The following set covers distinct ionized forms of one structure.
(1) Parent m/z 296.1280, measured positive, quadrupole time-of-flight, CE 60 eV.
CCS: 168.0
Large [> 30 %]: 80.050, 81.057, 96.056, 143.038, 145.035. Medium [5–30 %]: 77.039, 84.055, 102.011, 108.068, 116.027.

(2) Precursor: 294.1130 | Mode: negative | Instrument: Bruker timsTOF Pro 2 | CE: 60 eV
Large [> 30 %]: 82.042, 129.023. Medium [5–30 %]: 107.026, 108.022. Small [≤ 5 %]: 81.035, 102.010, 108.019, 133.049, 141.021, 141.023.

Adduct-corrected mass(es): 295.1207 from 296.1280 as [M+H]+; 295.1203 from 294.1130 as [M-H]-.
{"formula": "C13H18ClN5O", "fragments": "from the [M+H]+ precursor, 143.038 C6H8ClN2+; 108.068 C6H8N2+; 96.056 C4H6N3+; 84.055 C3H6N3+; 80.050 C5H6N+", "smiles": "Cc1nn(CC(=O)Nc2ccnn2C(C)C)c(C)c1Cl"}
